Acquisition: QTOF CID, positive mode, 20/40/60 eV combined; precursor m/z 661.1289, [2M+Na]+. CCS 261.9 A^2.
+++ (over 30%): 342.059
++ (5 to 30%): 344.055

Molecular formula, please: C13H15F2NO4S.
